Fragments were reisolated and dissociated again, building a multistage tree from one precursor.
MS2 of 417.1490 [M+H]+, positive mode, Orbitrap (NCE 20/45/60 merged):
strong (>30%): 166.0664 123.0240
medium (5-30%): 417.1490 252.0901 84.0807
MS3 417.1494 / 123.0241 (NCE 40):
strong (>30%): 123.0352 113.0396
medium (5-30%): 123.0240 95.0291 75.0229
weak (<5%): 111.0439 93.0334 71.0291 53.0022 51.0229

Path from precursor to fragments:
C21H23ClFN4O2+, minus C14H19ClN4O gives C7H4FO+
Which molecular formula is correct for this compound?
C21H22ClFN4O2
Any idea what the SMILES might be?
O=C(NCCN1CCC(n2c(=O)[nH]c3cc(Cl)ccc32)CC1)c1ccc(F)cc1
Title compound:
Halopemide
